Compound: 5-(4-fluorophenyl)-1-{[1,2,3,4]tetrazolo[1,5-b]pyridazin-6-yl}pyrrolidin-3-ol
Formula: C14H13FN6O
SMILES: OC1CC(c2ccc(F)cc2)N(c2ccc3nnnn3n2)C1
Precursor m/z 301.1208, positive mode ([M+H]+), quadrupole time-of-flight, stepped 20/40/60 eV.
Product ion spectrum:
Major [over 30%]: 301.1209. Moderate [5 to 30%]: 79.0297	109.0452	115.0547	123.0572	133.0457	179.0683	200.0881	218.0983	227.0989	245.1091. Minor [up to 5%]: 185.0643.
Collision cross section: 169.8
